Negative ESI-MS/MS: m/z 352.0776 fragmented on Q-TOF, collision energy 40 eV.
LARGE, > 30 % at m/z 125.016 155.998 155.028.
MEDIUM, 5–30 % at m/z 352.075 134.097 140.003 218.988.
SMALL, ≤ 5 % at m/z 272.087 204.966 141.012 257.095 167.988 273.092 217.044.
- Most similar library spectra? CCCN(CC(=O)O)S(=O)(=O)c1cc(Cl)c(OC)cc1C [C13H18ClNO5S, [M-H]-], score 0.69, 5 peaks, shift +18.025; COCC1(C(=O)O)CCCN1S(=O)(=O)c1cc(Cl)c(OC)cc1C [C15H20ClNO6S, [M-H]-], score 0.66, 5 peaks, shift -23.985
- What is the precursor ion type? [M-H]-
- Candidate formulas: C17H20ClNO3S (-1.0 ppm), C17H17ClFNO4 (+5.3 ppm), C14H19F3NO2PS (+6.4 ppm); 99 CHNOPSFCl formulas within 10 ppm
- Write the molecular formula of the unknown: C17H20ClNO3S
- Which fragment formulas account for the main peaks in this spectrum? 218.988 C8H8ClO3S-, 155.028 C8H8ClO-, 140.003 C7H5ClO-, 134.097 C9H12N-, 125.016 C7H6Cl-
- Propose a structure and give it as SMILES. CCc1cccc(C)c1NS(=O)(=O)c1cc(Cl)c(C)cc1OC
